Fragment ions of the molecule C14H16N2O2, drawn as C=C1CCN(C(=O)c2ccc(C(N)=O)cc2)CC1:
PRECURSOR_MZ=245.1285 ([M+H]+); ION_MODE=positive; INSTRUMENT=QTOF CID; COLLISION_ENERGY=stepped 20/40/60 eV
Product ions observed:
75.0232 212 C6H3+
92.0501 52 C6H6N+
103.0182 553 C7H3O+
120.0447 155 C7H6NO+
148.0396 999 C8H6NO2+
177.0658 41 C9H9N2O2+
216.1021 43 C13H14NO2+
245.1289 416 C14H17N2O2+
CCS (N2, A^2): 158.8
